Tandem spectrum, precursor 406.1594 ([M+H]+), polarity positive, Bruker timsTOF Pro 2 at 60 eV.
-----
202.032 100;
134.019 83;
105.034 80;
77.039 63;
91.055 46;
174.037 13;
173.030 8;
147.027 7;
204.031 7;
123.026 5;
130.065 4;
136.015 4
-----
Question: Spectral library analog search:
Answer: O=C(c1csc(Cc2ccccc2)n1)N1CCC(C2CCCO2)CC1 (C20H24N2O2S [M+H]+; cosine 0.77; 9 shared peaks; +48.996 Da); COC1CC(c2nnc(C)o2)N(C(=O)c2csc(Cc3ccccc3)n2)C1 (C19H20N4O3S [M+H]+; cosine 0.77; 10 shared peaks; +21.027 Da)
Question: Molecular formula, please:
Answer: C23H23N3O2S
Question: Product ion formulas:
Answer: 202.032 C11H8NOS+, 174.037 C10H8NS+, 105.034 C7H5O+, 91.055 C7H7+, 77.039 C6H5+
Question: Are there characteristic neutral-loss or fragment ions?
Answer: 105.034 = benzoyl; 91.055 = benzyl/tropylium; 77.039 = phenyl
Question: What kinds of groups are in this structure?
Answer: amide; benzene ring; piperidine; thiazole
Question: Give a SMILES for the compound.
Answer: O=C(NC1CCN(C(=O)c2csc(Cc3ccccc3)n2)CC1)c1ccccc1
